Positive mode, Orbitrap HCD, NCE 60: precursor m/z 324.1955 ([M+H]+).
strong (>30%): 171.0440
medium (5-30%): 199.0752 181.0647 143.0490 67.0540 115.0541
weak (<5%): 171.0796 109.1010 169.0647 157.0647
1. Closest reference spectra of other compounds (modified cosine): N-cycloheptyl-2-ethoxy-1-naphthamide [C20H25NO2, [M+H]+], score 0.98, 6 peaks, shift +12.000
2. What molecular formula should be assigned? C21H25NO2
3. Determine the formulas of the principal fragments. 199.0752 C13H11O2+; 181.0647 C13H9O+; 171.0440 C11H7O2+; 143.0490 C10H7O+; 67.0540 C5H7+
4. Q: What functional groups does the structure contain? amide; benzene ring
5. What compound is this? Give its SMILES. CCOc1ccc2ccccc2c1C(=O)NCCC1=CCCCC1
